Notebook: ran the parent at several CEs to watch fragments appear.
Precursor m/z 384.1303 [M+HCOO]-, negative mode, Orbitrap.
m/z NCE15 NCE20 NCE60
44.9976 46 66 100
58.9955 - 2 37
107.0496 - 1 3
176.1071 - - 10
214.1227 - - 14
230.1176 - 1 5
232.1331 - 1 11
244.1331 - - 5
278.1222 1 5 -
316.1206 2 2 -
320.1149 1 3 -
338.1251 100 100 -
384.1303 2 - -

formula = C17H25NO2S2
smiles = CC(C)(C)c1ccc(C(=O)NCC2(O)CSCCSC2)cc1
name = 4-Tert-butyl-N-[(6-hydroxy-1,4-dithiepan-6-yl)methyl]benzamide
